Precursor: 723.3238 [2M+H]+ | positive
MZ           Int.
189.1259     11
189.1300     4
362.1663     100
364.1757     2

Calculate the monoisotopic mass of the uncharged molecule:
361.1572
Q: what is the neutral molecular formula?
C17H23N5O2S
Suggested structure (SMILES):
CCCn1cnc(S(=O)(=O)Nc2ccc3[nH]c(C(C)(C)C)nc3c2)c1
Instrument:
Bruker timsTOF Pro 2
Energy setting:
20/40/60 eV combined
CCS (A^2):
268.2
